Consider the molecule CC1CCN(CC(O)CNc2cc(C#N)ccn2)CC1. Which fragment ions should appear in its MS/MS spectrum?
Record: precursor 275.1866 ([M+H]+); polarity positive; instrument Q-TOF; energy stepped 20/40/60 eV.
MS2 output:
70.0658=4% [C4H8N+] / 76.0187=5% [C5H2N+]
96.0812=2% [C6H10N+] / 103.0296=31% [C6H3N2+]
105.0453=10% [C6H5N2+] / 112.1126=41% [C7H14N+]
120.0562=2% [C6H6N3+] / 132.0560=75% [C7H6N3+]
138.1282=8% [C9H16N+] / 156.1387=8% [C9H18NO+]
157.0637=2% / 158.0717=12% [C9H8N3+]
176.0821=100% [C9H10N3O+] / 257.1763=5% [C15H21N4+]
275.1871=90% [C15H23N4O+]
CCS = 170.7
